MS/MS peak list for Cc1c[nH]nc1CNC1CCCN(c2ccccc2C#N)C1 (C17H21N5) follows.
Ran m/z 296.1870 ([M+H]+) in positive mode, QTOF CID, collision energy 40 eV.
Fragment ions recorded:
m/z|Height|label
185.108|100|C12H13N2+
184.099|2|C12H12N2+
183.092|5|C12H11N2+
168.081|33|C12H10N+
167.073|10|C12H9N+
157.077|28|C10H9N2+
131.061|15|C8H7N2+
130.066|6|C9H8N+
129.045|20|C8H5N2+
117.058|2|C8H7N+
95.061|15|C5H7N2+
